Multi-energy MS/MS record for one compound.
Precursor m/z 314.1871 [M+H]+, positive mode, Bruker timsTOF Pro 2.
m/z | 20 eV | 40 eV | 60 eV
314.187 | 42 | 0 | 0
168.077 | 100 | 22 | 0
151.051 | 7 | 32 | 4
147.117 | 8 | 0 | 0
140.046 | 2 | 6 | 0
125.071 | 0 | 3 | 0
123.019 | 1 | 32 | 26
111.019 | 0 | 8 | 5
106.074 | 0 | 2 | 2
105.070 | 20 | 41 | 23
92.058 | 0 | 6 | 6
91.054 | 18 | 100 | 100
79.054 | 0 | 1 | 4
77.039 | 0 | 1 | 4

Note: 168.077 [C7H10N3O2+] is the top peak at low CE, replaced by 91.054 [C7H7+] once the energy is high.
- Product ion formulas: 168.077 C7H10N3O2+; 151.051 C7H7N2O2+; 123.019 C5H3N2O2+; 105.070 C8H9+; 91.054 C7H7+
- Formula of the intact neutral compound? C18H23N3O2
- Library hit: N-(3-methyl-1-phenylbutyl)-5H,6H,7H-pyrazolo[3,2-b][1,3]oxazine-3-carboxamide
- Translate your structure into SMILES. CC(C)CC(NC(=O)c1cnn2c1OCCC2)c1ccccc1
